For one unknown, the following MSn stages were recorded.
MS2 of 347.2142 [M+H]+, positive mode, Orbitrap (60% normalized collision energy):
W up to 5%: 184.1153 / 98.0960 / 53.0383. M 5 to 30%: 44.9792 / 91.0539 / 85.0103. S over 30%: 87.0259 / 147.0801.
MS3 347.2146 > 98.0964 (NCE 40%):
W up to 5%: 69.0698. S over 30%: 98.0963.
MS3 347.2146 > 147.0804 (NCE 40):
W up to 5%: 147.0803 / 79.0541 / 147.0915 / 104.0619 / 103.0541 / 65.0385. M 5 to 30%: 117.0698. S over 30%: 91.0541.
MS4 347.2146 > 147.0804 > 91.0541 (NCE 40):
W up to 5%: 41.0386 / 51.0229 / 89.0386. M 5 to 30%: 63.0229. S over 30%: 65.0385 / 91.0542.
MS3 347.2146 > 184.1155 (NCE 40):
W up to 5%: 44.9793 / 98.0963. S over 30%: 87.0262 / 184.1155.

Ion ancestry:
C20H31N2OS+ -(C14H19NOS)-> C6H12N+
C20H31N2OS+ -(C10H20N2S)-> C10H11O+ -(C3H4O)-> C7H7+
C20H31N2OS+ -(C10H13NO)-> C10H18NS+
Q: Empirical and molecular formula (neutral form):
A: C20H30N2OS
Q: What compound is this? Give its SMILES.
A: CCCc1ccc(C(=O)NCC2CCN(C3CCSC3)CC2)cc1
